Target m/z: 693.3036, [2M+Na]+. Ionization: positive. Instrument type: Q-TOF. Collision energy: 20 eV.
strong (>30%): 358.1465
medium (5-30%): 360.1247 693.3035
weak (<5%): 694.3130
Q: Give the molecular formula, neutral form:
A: C13H20F3N5O2
Q: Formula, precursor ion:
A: C26H40F6N10NaO4+
